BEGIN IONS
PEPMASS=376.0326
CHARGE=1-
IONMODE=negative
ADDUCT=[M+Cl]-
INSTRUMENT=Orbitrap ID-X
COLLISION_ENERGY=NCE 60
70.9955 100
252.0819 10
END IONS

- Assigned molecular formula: C17H12FN3O2S
- Annotation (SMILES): c1(C(=O)c2ccc(NC(=O)c3snnc3C)cc2)ccc(F)cc1
